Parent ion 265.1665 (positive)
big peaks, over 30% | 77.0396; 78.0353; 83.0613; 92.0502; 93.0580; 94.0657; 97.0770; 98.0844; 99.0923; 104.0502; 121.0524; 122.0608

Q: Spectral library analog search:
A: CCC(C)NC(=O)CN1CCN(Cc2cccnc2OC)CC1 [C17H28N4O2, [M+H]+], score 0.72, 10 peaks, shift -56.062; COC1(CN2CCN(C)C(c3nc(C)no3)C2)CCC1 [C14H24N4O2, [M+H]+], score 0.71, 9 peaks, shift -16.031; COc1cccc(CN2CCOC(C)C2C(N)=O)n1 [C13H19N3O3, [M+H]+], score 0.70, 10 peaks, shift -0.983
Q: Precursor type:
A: [M+H]+
Q: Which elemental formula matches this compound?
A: C13H20N4O2
Q: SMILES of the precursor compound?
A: C1CN(CC(N)=O)CCN1Cc1ccnc(OC)c1
Q: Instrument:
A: Bruker timsTOF Pro 2
Q: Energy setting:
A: 60 eV
Q: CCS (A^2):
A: 161.7
